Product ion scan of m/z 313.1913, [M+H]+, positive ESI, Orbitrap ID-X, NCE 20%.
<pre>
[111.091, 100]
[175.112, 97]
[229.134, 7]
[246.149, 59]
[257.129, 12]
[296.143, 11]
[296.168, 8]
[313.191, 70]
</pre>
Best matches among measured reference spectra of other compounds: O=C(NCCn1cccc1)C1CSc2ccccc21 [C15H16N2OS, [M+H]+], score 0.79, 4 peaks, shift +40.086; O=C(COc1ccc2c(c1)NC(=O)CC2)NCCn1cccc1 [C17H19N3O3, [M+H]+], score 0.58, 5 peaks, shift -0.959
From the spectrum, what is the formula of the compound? C19H24N2O2
Compound: 2-(2,2-dimethyl-3,4-dihydro-2H-chromen-6-yl)-N-[2-(1H-pyrrol-1-yl)ethyl]acetamide
Suggested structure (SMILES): CC1(C)CCc2cc(CC(=O)NCCn3cccc3)ccc2O1
